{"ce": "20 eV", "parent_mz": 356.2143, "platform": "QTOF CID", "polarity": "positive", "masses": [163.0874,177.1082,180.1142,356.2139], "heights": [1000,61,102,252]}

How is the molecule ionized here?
[M+H]+
Best-fit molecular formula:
C21H26FN3O
SMILES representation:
CCn1nc(C(=O)NC2(C(C)(C)c3ccc(F)cc3)CC2)cc1C1CC1
Compound:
5-cyclopropyl-1-ethyl-N-{1-[2-(4-fluorophenyl)propan-2-yl]cyclopropyl}-1H-pyrazole-3-carboxamide
